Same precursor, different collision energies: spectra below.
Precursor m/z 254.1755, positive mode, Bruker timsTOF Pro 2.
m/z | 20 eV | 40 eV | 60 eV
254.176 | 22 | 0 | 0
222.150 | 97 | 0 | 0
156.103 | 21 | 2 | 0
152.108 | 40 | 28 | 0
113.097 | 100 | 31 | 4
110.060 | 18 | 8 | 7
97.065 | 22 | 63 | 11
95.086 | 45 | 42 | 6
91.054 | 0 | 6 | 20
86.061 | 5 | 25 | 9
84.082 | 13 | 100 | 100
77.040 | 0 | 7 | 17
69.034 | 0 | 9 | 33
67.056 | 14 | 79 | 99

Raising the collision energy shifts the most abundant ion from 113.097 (C7H13O+) to 84.082 (C5H10N+).
Adduct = [M+H]+
Fragments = 222.150 C13H20NO2+; 156.103 C8H14NO2+; 152.108 C9H14NO+; 113.097 C7H13O+; 110.060 C6H8NO+; 97.065 C6H9O+; 95.086 C7H11+; 91.054 C7H7+
Formula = C14H23NO3
Name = (2S,3R)-N-(2-methoxycyclopentyl)-2-(prop-1-en-2-yl)oxolane-3-carboxamide
Smiles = C1(OC)CCCC1NC(=O)C1CCOC1C(=C)C
